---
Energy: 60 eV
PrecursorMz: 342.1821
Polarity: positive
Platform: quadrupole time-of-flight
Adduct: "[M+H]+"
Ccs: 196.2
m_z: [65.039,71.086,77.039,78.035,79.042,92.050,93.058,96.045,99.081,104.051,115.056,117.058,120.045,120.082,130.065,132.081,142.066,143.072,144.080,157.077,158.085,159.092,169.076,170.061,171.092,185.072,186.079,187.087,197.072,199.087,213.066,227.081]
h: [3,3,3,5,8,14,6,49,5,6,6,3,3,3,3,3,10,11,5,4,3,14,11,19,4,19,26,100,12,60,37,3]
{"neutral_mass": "341.1739", "formula": "C19H23N3O3", "precursor_ion": "C19H24N3O3+", "fragments": "213.066 C12H9N2O2+, 199.087 C12H11N2O+, 187.087 C11H11N2O+, 186.079 C11H10N2O+, 96.045 C5H6NO+", "smiles": "CC(C)(C)CC(=O)NCC(=O)Nc1cccc(Oc2ccncc2)c1", "name": "3,3-dimethyl-N-({[3-(pyridin-4-yloxy)phenyl]carbamoyl}methyl)butanamide"}
